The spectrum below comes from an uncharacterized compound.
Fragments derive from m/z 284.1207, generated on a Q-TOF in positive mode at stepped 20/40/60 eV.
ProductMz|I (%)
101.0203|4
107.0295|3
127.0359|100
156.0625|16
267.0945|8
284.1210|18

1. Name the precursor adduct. [M+H]+
2. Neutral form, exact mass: 283.1132
3. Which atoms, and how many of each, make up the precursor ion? C13H16F2N3O2+
4. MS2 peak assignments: 267.0945 C13H13F2N2O2+, 156.0625 C8H8F2N+, 127.0359 C7H5F2+
5. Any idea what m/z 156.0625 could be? C8H8F2N+
6. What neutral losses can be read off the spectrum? H3N (ammonia) to 267.0945
7. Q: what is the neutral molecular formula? C13H15F2N3O2
8. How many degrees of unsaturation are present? 7
9. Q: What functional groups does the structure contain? amide; tertiary amine; benzene ring; pyrrolidine; aryl fluoride
10. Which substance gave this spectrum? 1-[(2,6-difluorophenyl)methyl]pyrrolidine-3,4-dicarboxamide
11. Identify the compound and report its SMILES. C(c1c(F)cccc1F)N1CC(C(N)=O)C(C(N)=O)C1
